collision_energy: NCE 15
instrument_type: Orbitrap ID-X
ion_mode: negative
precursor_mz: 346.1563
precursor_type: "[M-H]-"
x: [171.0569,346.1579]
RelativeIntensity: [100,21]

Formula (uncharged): C21H21N3O2. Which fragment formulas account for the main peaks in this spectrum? 171.0569 C10H7N2O-. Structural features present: urea; benzene ring; indole; pyrrolidine. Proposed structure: O1Cc2ccccc2C12CCN(C(=O)NCc1cccc3cc[nH]c13)C2.
